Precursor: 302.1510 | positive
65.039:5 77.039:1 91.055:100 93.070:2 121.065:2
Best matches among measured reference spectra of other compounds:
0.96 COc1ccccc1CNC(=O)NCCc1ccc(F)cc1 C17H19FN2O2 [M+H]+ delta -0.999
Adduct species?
[M+H]+
Mass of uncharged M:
301.1426
Candidate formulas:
C16H19N3O3 (+3.6 ppm), C13H20F5NO (-9.2 ppm), C16H22ClF2N (+9.4 ppm); 30 CHNOPSFCl formulas within 10 ppm
Determine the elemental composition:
C16H19N3O3
Assigned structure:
COc1ccccc1CN(CCO)C(=O)c1ccc(C)nn1
Compound:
N-(2-hydroxyethyl)-N-[(2-methoxyphenyl)methyl]-6-methylpyridazine-3-carboxamide
Instrument:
Bruker timsTOF Pro 2
Energy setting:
60 eV
CCS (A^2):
169.3
